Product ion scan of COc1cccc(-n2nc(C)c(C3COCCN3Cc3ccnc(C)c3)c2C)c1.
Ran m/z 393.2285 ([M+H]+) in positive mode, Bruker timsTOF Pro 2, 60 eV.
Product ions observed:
120.0818:100 "C8H10N+"
94.0661:55 "C6H8N+"
134.0851:46 "C8H10N2+"
147.0928:46 "C9H11N2+"
93.0587:36 "C6H7N+"
133.0777:30 "C8H9N2+"
215.1190:25 "C13H15N2O+"
107.0739:24 "C7H9N+"
Collision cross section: 192.8
